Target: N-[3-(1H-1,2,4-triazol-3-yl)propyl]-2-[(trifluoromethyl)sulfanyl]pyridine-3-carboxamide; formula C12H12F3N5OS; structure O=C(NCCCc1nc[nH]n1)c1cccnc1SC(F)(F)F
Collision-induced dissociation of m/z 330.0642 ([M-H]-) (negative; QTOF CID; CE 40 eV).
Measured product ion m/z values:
strong (>30%): 100.968 [CF3S-] 150.998 [C6H3N2OS-] 153.014 [C6H5N2OS-]
medium (5-30%): 110.007 [C5H4NS-] 123.068 [C5H7N4-] 179.029 [C8H7N2OS-] 260.063 [C11H10N5OS-]
weak (<5%): 68.996 [CF3-] 94.041 [C4H4N3-] 177.994 [C6H3F3NS-]
Ion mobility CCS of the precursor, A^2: 167.8
